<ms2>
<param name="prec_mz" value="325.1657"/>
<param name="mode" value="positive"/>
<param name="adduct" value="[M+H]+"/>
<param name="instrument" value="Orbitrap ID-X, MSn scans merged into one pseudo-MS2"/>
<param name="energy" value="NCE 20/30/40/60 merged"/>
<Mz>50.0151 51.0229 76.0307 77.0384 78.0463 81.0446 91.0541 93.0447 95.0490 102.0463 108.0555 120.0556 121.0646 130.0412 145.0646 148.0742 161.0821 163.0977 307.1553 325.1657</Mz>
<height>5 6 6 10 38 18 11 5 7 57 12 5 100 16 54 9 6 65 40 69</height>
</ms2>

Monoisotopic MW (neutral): 324.1586
Ion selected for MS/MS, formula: C18H21N4O2+
Calculated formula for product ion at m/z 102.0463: C8H6+
What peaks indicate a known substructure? 121.0646 = methoxybenzyl; 91.0541 = benzyl/tropylium; 77.0384 = phenyl
Deduce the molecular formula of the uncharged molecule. C18H20N4O2
Functional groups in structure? amide; methoxy; benzene ring; pyridine
What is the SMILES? c1cc(CCC(=O)Nc2cccn3nc(CC)nc23)ccc1OC
Any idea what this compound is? N-{2-ETHYL-[1,2,4]TRIAZOLO[1,5-A]PYRIDIN-8-YL}-3-(4-METHOXYPHENYL)PROPANAMIDE
